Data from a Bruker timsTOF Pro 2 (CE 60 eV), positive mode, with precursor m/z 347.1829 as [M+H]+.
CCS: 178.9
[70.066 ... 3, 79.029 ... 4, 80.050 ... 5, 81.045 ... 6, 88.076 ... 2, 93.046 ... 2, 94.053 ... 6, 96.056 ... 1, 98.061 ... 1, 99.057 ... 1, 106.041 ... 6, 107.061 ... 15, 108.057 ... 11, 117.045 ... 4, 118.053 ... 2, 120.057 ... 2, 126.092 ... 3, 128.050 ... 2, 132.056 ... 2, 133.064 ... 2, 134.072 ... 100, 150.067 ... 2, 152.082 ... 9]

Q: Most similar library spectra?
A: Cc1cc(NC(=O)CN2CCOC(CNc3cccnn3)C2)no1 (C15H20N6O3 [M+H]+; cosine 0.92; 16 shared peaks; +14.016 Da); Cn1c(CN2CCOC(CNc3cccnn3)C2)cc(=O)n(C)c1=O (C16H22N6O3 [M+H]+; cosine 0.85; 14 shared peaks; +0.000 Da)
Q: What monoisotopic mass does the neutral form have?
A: 346.1753
Q: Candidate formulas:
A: C16H22N6O3 (+0.8 ppm), C14H24F2N6S (+1.4 ppm), C13H26ClF3N4O (+2.6 ppm); 49 CHNOPSFCl formulas within 10 ppm
Q: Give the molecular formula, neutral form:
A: C16H22N6O3
Q: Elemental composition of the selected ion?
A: C16H23N6O3+
Q: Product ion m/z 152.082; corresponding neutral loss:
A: C9H13N3O2
Q: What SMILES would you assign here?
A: Cc1cc(NC(=O)C(C)N2CCOC(CNc3cccnn3)C2)no1
